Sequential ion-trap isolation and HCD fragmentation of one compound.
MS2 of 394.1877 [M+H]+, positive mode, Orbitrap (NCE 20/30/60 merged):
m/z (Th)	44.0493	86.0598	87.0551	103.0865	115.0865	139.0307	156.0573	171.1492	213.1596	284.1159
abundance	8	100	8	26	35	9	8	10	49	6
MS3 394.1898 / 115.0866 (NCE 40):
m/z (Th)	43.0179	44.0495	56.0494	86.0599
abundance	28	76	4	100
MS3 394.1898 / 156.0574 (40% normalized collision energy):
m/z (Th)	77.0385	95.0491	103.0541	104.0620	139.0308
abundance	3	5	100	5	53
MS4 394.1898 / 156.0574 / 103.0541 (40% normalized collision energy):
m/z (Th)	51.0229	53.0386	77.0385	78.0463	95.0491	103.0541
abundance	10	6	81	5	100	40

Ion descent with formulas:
C20H29ClN3O3+, minus C15H18ClNO2 gives C5H11N2O+
C20H29ClN3O3+, minus C12H18N2O3 gives C8H11ClN+, minus ClH4N gives C8H7+
formula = C20H28ClN3O3
smiles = CC(=O)N1CCN(C(=O)NCCc2ccc(Cl)cc2)CCC12CCOCC2
